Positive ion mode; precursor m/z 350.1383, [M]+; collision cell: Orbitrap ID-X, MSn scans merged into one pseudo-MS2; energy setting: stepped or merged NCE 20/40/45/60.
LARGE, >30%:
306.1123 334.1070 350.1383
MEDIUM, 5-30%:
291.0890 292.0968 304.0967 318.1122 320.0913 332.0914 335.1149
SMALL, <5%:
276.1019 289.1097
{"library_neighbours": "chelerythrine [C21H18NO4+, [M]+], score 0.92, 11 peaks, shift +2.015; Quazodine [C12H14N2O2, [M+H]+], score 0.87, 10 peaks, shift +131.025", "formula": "C21H20NO4+", "fragments": "335.1149 C20H17NO4+; 334.1070 C20H16NO4+; 306.1123 C19H16NO3+", "neutral_losses": "CH3 (a methyl radical) to 335.1149", "class": "Protoberberine alkaloids and derivatives", "smiles": "COc1ccc2c(C)c3[n+](cc2c1OC)CCc1cc2c(cc1-3)OCO2", "name": "13-Methylberberine"}
